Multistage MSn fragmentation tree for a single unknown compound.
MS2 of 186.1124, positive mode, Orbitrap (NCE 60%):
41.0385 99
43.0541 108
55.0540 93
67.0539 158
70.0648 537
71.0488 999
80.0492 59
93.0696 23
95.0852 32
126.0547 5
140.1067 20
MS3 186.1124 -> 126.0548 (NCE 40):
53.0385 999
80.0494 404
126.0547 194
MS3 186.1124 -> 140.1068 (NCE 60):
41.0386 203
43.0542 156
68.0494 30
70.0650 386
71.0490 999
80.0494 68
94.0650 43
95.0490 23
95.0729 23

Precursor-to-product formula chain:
C9H16NO3+ -(C3H8O)-> C6H8NO2+
C9H16NO3+ -(CH2O2)-> C8H14NO+
In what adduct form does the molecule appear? [M+H]+. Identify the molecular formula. C9H15NO3. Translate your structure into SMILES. C1(C2CCCO2)CCNC1C(=O)O.
